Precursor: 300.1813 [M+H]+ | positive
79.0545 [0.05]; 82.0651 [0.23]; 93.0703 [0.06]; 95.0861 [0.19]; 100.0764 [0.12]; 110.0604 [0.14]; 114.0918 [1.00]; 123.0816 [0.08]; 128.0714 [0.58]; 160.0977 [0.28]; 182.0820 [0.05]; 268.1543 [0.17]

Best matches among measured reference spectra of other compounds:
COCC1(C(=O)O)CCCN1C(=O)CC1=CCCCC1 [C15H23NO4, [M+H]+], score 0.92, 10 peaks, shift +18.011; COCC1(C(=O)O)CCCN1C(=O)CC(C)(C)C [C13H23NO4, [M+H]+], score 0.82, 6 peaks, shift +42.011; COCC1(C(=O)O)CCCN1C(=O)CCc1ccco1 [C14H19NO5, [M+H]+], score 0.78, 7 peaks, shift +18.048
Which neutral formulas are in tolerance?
C12H26FNO6 (-1.3 ppm), C16H21N5O (-2.0 ppm), C15H25NO5 (+2.5 ppm), C14H26N3O2P (-7.5 ppm), C10H23F2N5O3 (-9.6 ppm); 16 CHNOPSFCl formulas within 10 ppm
Molecular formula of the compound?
C15H25NO5
Fragmentation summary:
160.0977 C7H14NO3+, 128.0714 C6H10NO2+, 114.0918 C6H12NO+, 95.0861 C7H11+, 82.0651 C5H8N+
How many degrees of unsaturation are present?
4
Does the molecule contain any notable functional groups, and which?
carboxylic acid, amide, methoxy, pyrrolidine
Structure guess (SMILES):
COCC1(C(=O)O)CCCN1C(=O)CCC1CCOCC1
Instrument:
Bruker timsTOF Pro 2
Collision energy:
40 eV
Collision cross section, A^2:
172.4
